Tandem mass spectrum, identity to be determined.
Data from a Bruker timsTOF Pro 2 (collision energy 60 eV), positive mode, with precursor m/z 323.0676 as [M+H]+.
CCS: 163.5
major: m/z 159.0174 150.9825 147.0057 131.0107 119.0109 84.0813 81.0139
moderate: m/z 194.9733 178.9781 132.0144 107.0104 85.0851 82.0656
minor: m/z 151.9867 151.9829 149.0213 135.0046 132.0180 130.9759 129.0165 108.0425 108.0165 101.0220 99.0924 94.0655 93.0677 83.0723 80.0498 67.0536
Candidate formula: C12H13F3N2O3S
Tentative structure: O=C1NCCCCC1NS(=O)(=O)c1ccc(F)c(F)c1F
